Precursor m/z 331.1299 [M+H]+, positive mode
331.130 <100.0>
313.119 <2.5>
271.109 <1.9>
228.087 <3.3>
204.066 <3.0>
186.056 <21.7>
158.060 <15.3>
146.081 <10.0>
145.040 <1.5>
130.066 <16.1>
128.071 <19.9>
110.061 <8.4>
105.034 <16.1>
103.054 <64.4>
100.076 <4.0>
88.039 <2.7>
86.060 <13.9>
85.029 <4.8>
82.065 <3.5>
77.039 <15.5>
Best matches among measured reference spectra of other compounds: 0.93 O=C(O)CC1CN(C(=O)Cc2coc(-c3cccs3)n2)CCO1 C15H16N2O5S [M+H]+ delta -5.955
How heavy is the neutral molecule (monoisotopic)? 330.1216
Possible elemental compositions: C13H25F2O3PS (-1.2 ppm), C17H18N2O5 (+3.2 ppm), C15H15FN6O2 (-4.3 ppm), C11H19N6O4P (+6.3 ppm), C14H28ClFOS2 (-8.5 ppm); 62 CHNOPSFCl formulas within 10 ppm
Neutral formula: C17H18N2O5
Can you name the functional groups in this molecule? carboxylic acid; amide; benzene ring; morpholine
Any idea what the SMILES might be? c1ccccc1-c1nc(CC(=O)N2CCOC(CC(=O)O)C2)co1
Instrument: Bruker timsTOF Pro 2
Which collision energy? 20/40/60 eV combined
CCS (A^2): 178.5
